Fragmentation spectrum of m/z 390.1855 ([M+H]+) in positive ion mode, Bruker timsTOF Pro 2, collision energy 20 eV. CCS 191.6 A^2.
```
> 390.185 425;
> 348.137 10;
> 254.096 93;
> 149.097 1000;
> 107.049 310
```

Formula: C20H27N3O3S
Fragments: 149.097 C10H13O+, 107.049 C7H7O+
Groups: sulfonamide; benzene ring; pyridine; piperidine
Smiles: CC(C)Oc1ccccc1CNc1ncccc1S(=O)(=O)N1CCCCC1
Name: 3-(piperidine-1-sulfonyl)-N-{[2-(propan-2-yloxy)phenyl]methyl}pyridin-2-amine
